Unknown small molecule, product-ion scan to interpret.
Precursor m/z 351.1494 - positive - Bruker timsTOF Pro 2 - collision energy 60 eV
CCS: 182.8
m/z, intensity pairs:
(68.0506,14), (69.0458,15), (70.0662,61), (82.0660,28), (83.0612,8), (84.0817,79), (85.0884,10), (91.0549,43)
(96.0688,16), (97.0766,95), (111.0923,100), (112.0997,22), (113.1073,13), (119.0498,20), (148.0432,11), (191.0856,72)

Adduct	[M+H]+
Formula	C16H22N4O3S
Smiles	Cc1ccccc1-c1nc(CN2CCN(S(C)(=O)=O)C(C)C2)no1
